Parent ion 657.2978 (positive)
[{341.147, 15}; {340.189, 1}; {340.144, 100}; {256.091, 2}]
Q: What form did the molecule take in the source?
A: [2M+Na]+
Q: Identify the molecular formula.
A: C17H20FN3O2
Q: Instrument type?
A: Bruker timsTOF Pro 2
Q: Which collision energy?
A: 60 eV
Q: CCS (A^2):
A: 237.3
